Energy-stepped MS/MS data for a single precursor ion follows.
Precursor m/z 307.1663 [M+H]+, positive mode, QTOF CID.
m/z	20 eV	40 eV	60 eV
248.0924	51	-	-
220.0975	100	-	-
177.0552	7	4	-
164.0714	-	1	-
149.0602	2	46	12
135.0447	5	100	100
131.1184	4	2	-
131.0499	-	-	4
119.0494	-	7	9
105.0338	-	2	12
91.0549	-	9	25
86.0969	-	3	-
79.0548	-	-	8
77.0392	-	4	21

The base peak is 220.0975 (C12H14NO3+) when the collision energy is low and 135.0447 (C8H7O2+) when it is high.
Assigned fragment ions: 248.0924 C13H14NO4+; 220.0975 C12H14NO3+; 149.0602 C9H9O2+; 135.0447 C8H7O2+; 105.0338 C7H5O+; 91.0549 C7H7+; 77.0392 C6H5+
Formula: C16H22N2O4
Structure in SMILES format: CCN(C)C(=O)C(C)NC(=O)CCc1cccc2c1OCO2
